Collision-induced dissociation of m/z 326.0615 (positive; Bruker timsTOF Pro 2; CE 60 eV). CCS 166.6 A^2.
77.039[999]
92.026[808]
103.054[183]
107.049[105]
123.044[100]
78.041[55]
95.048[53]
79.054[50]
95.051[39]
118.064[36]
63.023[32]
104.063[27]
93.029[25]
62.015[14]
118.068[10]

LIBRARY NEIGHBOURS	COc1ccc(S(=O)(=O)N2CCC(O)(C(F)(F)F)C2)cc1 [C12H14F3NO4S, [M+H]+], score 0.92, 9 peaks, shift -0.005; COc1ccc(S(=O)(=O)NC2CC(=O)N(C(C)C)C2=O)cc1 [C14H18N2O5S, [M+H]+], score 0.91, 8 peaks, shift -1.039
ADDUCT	[M+H]+
FORMULA	C15H16ClNO3S
FRAGMENTS	118.064 C8H8N+; 107.049 C7H7O+; 103.054 C8H7+; 95.048 C6H7O+; 79.054 C6H7+; 77.039 C6H5+; 63.023 C5H3+
DIAGNOSTIC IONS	77.039 = phenyl
SMILES	COc1ccc(S(=O)(=O)NCCc2cccc(Cl)c2)cc1
